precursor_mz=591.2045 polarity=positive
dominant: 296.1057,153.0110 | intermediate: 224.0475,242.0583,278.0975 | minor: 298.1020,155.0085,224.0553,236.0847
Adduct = [2M+H]+
Formula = C15H18ClNO3
Smiles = Cc1cccc(C(=O)N(CCC(=O)O)CC2CC2)c1Cl
Name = 3-[1-(2-chloro-3-methylphenyl)-N-(cyclopropylmethyl)formamido]propanoic acid
Instrument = Bruker timsTOF Pro 2
Collision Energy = stepped 20/40/60 eV
Ccs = 225.8
